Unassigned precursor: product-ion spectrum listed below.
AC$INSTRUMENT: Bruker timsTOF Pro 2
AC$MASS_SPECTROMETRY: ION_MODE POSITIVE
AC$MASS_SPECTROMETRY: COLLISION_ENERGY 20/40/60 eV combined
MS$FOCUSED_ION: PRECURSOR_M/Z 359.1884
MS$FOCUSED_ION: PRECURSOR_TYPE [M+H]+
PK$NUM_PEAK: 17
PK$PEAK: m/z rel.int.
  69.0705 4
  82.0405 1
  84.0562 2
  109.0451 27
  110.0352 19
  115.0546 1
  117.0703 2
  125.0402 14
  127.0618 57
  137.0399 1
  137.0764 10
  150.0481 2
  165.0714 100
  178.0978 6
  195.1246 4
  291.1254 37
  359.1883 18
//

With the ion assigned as [M+H]+, the free molecule has mass 359.1884 - 1.0073 = 358.1811.
Of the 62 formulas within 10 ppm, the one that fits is C19H23FN4O2 (+1.7 ppm, RDBE 10).
Fragment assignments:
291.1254 C14H16FN4O2+, loss of C5H8
178.0978 C9H12N3O+, loss of C10H12FNO
165.0714 C10H10FO+, loss of C9H14N4O
137.0764 C9H10F+, loss of C10H14N4O2
127.0618 C4H7N4O+, loss of C15H17FO
125.0402 C7H6FO+, loss of C12H18N4O
110.0352 C4H4N3O+, loss of C15H20FNO
109.0451 C7H6F+, loss of C12H18N4O2; fluorobenzyl
69.0705 C5H9+, loss of C14H15FN4O2
Fragment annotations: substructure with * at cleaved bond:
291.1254 *n1cc(NC(=O)NC2CCCOc3cc(F)ccc32)cn1
178.0978 *C(=O)Nc1cnn(C(C)C2CC2)c1
165.0714 *C1CCCOc2cc(F)ccc21
127.0618 *NC(=O)Nc1cnn(*)c1
The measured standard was 3-[1-(1-cyclopropylethyl)-1H-pyrazol-4-yl]-1-(8-fluoro-2,3,4,5-tetrahydro-1-benzoxepin-5-yl)urea (C19H23FN4O2), SMILES CC(C1CC1)n1cc(NC(=O)NC2CCCOc3cc(F)ccc32)cn1.
